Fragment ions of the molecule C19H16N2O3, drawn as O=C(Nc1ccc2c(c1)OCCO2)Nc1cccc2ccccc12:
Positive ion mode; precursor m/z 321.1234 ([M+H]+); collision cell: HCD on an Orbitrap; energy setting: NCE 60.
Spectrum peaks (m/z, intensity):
mz,intensity,formula
96.044,3,C5H6NO+
117.070,9,
143.073,13,C10H9N+
144.081,100,C10H10N+
145.065,8,
150.055,5,C8H8NO2+
152.070,7,C8H10NO2+
155.060,13,C10H7N2+
